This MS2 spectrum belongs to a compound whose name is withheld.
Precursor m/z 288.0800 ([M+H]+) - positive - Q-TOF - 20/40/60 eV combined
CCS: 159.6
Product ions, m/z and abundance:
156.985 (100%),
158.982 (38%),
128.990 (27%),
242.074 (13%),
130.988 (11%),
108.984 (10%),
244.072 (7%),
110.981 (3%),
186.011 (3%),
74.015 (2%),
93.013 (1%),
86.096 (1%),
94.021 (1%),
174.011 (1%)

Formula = C13H15ClFNO3
Smiles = CC(C)CC(NC(=O)c1c(F)cccc1Cl)C(=O)O
Name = (2R)-2-[(2-chloro-6-fluorophenyl)formamido]-4-methylpentanoic acid
